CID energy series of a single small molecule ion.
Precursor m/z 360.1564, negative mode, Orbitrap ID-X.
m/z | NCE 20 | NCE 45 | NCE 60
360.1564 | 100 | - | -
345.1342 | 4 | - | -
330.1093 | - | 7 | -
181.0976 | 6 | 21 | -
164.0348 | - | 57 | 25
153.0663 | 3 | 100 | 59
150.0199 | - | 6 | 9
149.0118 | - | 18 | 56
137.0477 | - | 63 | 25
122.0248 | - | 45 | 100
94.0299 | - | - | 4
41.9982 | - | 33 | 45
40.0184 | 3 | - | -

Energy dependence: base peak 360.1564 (C18H22N3O5-) at low CE -> 122.0248 (C6H4NO2-) at high CE.
- What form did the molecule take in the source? [M-H]-
- Annotated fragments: 181.0976 C9H13N2O2-; 164.0348 C8H6NO3-; 153.0663 C7H9N2O2-; 149.0118 C7H3NO3-; 137.0477 C7H7NO2-; 122.0248 C6H4NO2-; 41.9982 CNO-
- Top-ranked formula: C18H23N3O5
- Suggested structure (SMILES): COc1ccc(NC(=O)C(C)N2C(=O)NC3(CCCC3)C2=O)cc1OC
